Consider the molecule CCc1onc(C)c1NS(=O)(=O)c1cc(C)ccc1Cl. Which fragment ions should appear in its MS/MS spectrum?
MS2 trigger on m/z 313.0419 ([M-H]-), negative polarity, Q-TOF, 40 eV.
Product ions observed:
188.9784 : 100% C7H6ClO2S-
141.0106 : 2%
125.0161 : 22% C7H6Cl-
98.9305 : 57%
CCS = 164.4
